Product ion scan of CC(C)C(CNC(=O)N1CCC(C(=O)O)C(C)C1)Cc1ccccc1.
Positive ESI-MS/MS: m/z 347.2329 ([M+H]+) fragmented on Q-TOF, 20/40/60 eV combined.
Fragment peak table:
144.103, 100% C7H14NO2+ | 347.233, 52% C20H31N2O3+ | 98.097, 47% C6H12N+ | 126.092, 45% C7H12NO+ | 91.054, 15% C7H7+ | 170.082, 7% C8H12NO3+ | 108.081, 6% C7H10N+ | 105.070, 5% C8H9+ | 81.070, 5% C6H9+ | 69.070, 4% C5H9+ | 124.076, 4% C7H10NO+ | 93.057, 3% C6H7N+ | 178.160, 3% C12H20N+ | 70.065, 3% C4H8N+ | 142.087, 2% C7H12NO2+ | 79.054, 2% C6H7+
Collision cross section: 184.2
